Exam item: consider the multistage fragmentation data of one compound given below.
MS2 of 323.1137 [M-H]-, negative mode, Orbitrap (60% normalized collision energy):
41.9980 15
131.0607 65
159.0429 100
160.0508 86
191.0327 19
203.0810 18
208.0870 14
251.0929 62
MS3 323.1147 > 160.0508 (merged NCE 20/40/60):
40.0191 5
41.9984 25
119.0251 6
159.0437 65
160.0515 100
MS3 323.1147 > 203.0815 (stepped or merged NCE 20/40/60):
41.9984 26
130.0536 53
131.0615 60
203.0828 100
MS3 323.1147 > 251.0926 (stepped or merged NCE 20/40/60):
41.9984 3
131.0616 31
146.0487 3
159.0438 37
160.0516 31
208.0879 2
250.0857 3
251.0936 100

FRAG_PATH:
C17H15N4O3- -(C9H9NO2)-> C8H6N3O-
C17H15N4O3- -(C3H4O2)-> C14H11N4O-
FORMULA: C17H16N4O3
SMILES: COCC(=O)Nc1ccc(-n2c(C)nc3ncccc3c2=O)cc1
